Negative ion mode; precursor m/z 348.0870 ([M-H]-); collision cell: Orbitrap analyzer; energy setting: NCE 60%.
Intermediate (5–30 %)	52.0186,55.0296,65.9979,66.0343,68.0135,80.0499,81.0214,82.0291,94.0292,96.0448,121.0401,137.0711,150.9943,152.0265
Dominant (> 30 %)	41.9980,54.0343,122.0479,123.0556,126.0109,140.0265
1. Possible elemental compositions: C15H16ClN5O3 (+0.3 ppm), C9H19F3N5O2PS (-1.8 ppm), C11H17FN5O5P (-2.5 ppm), C13H20F5NS2 (-4.2 ppm), C12H22ClF2NO4S (+4.8 ppm); 49 CHNOPSFCl formulas within 5 ppm
2. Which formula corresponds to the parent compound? C15H16ClN5O3
3. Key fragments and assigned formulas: 96.0448 C5H6NO-; 94.0292 C5H4NO-; 80.0499 C5H6N-; 68.0135 C3H2NO-; 66.0343 C4H4N-; 54.0343 C3H4N-; 52.0186 C3H2N-; 41.9980 CNO-
4. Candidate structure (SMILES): O=C(O)Cn1cc(C(=O)N2CCN(c3cccc(Cl)c3)CC2)nn1
